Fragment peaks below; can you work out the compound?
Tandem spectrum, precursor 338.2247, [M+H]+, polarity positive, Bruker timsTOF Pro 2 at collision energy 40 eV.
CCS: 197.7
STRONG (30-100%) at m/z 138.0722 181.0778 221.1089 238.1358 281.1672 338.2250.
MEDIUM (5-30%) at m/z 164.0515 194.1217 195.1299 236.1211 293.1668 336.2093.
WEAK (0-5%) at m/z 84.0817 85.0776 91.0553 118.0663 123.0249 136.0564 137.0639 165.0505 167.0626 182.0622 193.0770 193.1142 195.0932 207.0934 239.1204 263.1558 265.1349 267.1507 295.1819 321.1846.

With [M+H]+ as the ion type, we get M = 338.2247 - 1.0073 = 337.2174.
How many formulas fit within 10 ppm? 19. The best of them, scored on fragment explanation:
C18H28FN3O2 +2.6 ppm, 95%
C13H29ClFN7 +5.1 ppm, 51%
C13H31N5O3S +7.9 ppm, 57%
Most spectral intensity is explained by C18H28FN3O2; it sits at +2.6 ppm with RDBE 6.
Fragment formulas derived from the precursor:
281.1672 C15H22FN2O2+, loss of C3H7N
238.1358 C12H17FN3O+, loss of C6H12O
221.1089 C12H14FN2O+, loss of C6H15NO
195.1299 C11H16FN2+, loss of C7H13NO2
181.0778 C9H10FN2O+, loss of C9H19NO
164.0515 C9H7FNO+, loss of C9H22N2O
138.0722 C8H9FN+, loss of C10H20N2O2
Substructures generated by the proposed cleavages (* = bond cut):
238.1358 *NC(=O)c1ccc(N2CCN(C)CC2)c(F)c1
221.1089 *C(=O)c1ccc(N2CCN(C)CC2)c(F)c1
195.1299 *c1ccc(N2CCN(C)CC2)c(F)c1
Structure: CC(C)C(C)(CO)NC(=O)c1ccc(N2CCN(C)CC2)c(F)c1 (C18H28FN3O2).
